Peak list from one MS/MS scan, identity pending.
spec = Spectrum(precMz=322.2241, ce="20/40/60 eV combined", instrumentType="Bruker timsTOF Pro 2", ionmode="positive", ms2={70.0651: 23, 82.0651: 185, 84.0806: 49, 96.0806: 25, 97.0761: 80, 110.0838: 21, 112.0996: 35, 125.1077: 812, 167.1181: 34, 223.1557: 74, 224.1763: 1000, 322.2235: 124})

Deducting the [M+H]+ adduct from the precursor gives 322.2241 - 1.0073 = 321.2168 Da.
There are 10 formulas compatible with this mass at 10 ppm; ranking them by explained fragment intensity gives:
C16H27N5O2 +1.1 ppm, 100%
C14H26F3N5 +8.7 ppm, 99%
C11H28ClN9 +3.7 ppm, 56%
C16H32FNO2S +9.5 ppm, 55%
C13H28FN5O3 -2.5 ppm, 53%
The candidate C16H27N5O2 wins on explained fragment intensity; error +1.1 ppm, RDBE 6.
Observed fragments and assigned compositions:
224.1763 C12H22N3O+, loss of C4H6N2O
223.1557 C11H19N4O+, loss of C5H9NO
125.1077 C7H13N2+, loss of C9H15N3O2
112.0996 C6H12N2+, loss of C10H16N3O2
97.0761 C5H9N2+, loss of C11H19N3O2
84.0806 C5H10N+, loss of C11H18N4O2
82.0651 C5H8N+, loss of C11H20N4O2
Fragment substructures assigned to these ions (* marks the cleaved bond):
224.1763 *C(C)N1CCN(CCC(=O)NC2CC2)CC1
223.1557 *CN1CCN(C(C)c2nnc(CC)o2)CC1
125.1077 *CN1CCN(C(*)C)CC1
97.0761 *CN1CCN(*)CC1
Compound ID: N-cyclopropyl-3-{4-[1-(5-ethyl-1,3,4-oxadiazol-2-yl)ethyl]piperazin-1-yl}propanamide; molecular formula C16H27N5O2; SMILES CCc1nnc(C(C)N2CCN(CCC(=O)NC3CC3)CC2)o1
Isomeric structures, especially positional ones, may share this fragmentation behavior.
